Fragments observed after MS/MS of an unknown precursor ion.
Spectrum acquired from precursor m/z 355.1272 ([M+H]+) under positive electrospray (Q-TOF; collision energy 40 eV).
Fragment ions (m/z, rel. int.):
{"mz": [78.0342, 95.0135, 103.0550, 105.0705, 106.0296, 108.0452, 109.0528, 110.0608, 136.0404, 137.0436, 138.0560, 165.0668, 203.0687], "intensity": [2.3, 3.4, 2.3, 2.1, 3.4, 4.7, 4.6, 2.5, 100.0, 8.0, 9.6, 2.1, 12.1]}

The [M+H]+ assignment implies a neutral mass of 355.1272 - 1.0073 = 354.1199 Da.
Mass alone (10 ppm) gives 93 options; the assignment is C17H17F3N2O3, error +2.2 ppm, RDBE 9.
Taking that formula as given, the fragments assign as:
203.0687 C10H10F3O+, loss of C7H8N2O2
109.0528 C6H7NO+, loss of C11H11F3NO2
Fragment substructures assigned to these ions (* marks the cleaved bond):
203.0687 *Cc1ccc(COCC(F)(F)F)cc1
109.0528 *c1ccc(OC)nc1
It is 6-methoxy-N-({4-[(2,2,2-trifluoroethoxy)methyl]phenyl}methyl)pyridine-3-carboxamide, C17H17F3N2O3; SMILES string COc1ccc(C(=O)NCc2ccc(COCC(F)(F)F)cc2)cn1.
